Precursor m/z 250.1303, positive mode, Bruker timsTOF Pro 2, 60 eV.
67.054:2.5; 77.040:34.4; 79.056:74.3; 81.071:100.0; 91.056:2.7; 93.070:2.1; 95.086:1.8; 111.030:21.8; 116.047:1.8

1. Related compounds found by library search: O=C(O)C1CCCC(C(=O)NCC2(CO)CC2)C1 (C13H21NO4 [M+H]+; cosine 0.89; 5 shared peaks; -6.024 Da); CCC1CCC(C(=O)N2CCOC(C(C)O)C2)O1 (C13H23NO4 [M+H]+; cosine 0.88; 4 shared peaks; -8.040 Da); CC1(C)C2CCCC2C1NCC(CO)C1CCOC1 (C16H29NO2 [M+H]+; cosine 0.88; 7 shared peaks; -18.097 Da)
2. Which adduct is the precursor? [M+H]+
3. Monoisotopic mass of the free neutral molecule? 249.1226
4. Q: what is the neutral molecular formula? C11H15N5O2
5. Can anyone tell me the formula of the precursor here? C11H16N5O2+
6. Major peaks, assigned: 81.071 C6H9+; 79.056 C6H7+; 77.040 C6H5+
7. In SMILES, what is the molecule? NC(=O)c1[nH]nnc1NC(=O)CC1C=CCCC1
